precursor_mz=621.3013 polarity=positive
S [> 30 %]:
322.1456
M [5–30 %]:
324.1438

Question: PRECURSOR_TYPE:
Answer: [2M+Na]+
Question: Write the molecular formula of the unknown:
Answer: C15H25NO3S
Question: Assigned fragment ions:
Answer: 322.1456 C15H25NNaO3S+
Question: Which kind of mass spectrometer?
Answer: Bruker timsTOF Pro 2
Question: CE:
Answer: 40 eV
Question: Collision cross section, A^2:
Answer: 257.9
